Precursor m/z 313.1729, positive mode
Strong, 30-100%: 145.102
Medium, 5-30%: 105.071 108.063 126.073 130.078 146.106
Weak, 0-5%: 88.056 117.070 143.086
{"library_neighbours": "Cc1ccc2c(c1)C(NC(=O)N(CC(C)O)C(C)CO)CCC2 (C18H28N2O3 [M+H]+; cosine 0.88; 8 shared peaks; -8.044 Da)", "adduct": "[M+H]+", "formula": "C16H22F2N2O2", "smiles": "Cc1ccc2c(c1)C(NC(=O)N(CCO)CC(F)F)CCC2", "instrument": "Bruker timsTOF Pro 2", "collision_energy": "40 eV", "ccs": "171.3"}
